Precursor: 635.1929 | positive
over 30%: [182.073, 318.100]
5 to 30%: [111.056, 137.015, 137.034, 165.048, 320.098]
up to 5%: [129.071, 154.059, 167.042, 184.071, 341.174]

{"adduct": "[2M+H]+", "neutral_mass": "317.0931", "formula": "C16H16ClN3O2", "smiles": "NC(=O)c1c[nH]c(C(=O)NCC2(c3cccc(Cl)c3)CC2)c1", "instrument": "Bruker timsTOF Pro 2", "collision_energy": "40 eV", "ccs": "240.3"}
